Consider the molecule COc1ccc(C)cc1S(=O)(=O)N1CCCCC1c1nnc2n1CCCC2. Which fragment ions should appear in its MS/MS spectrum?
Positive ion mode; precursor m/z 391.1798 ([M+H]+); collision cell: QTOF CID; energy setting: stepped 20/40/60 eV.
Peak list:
(77.0386,13)
(83.0728,2)
(91.0543,57)
(93.0700,22)
(98.0601,7)
(103.0544,2)
(109.0648,5)
(121.0651,6)
(124.0874,55)
(137.0601,12)
(185.0273,47)
(187.0245,3)
(268.1008,52)
(270.0986,4)
(391.1803,100)
Collision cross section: 188.2
